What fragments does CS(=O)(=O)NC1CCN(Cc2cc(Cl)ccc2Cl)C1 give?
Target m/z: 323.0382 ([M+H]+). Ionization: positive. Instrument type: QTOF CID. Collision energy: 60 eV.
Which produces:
m_z: [72.9841,83.0604,89.0386,98.9997,123.0000,124.0081,132.9614,158.9772]
int: [0.03,0.02,0.13,0.08,0.42,0.15,0.06,1.00]
assignment: [null,"C4H7N2+","C7H5+",null,"C7H4Cl+","C7H5Cl+",null,null]
CCS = 166.7
